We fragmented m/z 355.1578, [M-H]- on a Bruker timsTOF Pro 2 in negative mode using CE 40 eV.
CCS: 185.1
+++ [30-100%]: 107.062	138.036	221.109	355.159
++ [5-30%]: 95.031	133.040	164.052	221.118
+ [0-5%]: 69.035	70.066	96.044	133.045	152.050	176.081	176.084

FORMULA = C19H21FN4O2
SMILES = O=C(c1ccc(F)cc1)N1CCCN(C(=O)c2c[nH]nc2C2CC2)CC1
